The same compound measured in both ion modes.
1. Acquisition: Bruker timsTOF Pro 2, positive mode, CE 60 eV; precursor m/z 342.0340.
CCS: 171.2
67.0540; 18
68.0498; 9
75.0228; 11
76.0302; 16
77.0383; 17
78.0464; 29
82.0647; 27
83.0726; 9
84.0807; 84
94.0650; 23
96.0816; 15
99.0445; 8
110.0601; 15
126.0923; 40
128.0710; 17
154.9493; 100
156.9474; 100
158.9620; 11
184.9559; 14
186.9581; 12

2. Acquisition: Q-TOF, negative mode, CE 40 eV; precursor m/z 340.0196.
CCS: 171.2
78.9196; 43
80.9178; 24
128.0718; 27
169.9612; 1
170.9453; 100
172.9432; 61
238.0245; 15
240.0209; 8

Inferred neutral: 341.0267 from 342.0340 as [M+H]+, 341.0269 from 340.0196 as [M-H]-
Molecular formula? C14H16BrNO4. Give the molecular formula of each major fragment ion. from the [M-H]- precursor, 238.0245 C11H13BrN-; 170.9453 C6H4BrO-; 128.0718 C6H10NO2-; 78.9196 Br-. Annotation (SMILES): O=C(O)C1CCCN(C(=O)COc2cccc(Br)c2)C1.
